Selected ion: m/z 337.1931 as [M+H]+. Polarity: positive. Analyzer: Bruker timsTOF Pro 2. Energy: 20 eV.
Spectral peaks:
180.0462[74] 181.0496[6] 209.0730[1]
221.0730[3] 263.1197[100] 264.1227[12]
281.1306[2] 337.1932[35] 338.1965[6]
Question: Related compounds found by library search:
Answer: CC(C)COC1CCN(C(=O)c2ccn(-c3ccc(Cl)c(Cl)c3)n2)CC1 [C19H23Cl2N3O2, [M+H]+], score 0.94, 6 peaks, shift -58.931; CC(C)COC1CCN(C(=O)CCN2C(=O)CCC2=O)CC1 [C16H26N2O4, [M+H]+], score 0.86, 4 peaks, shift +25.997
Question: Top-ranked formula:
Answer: C18H25FN2O3
Question: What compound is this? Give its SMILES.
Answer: O=C(c1cc(NC(C)=O)ccc1F)N1CCC(OCC(C)C)CC1
